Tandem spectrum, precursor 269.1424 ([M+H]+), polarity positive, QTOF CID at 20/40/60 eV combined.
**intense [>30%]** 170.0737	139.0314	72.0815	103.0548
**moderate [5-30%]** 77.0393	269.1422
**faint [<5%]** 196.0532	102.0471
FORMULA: C14H21ClN2O
SMILES: CC(C)C(N)C(=O)N(C)CCc1ccc(Cl)cc1
